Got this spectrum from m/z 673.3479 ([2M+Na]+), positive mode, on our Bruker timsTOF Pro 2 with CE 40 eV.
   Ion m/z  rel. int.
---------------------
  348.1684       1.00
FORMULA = C19H23N3O2
FRAGMENTS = 348.1684 C19H23N3NaO2+
